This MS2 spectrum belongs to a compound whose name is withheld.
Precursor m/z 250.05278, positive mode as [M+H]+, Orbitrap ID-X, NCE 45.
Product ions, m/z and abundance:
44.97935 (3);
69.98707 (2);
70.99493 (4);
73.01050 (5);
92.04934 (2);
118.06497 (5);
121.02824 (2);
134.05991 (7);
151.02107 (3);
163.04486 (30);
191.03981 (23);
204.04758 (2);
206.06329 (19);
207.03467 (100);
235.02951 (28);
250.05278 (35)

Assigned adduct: [M+H]+. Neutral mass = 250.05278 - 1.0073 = 249.0455 Da.
Even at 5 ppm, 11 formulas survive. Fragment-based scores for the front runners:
C7H12ClN5OS +1.6 ppm, 60%
C12H11NO3S -1.8 ppm, 100%
C6H10F3NO6 -2.1 ppm, 73%
C6H12N5O2PS +2.3 ppm, 79%
C5H14ClFN3O3P +3.9 ppm, 59%
Formula C12H11NO3S matches the most product ion signal (-1.8 ppm, 8 rings plus double bonds).
Formulas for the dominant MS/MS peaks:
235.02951 C11H9NO3S+, loss of a methyl radical (CH3)
207.03467 C10H9NO2S+, loss of C2H3O
206.06329 C11H12NOS+, loss of carbon dioxide (CO2)
191.03981 C10H9NOS+, loss of C2H3O2
163.04486 C9H9NS+, loss of C3H3O3
Which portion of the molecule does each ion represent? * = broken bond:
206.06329 *c1sc(-c2cccc(OC)c2)nc1C
Taken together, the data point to COc1cccc(-c2nc(C)c(C(=O)O)s2)c1 (C12H11NO3S).
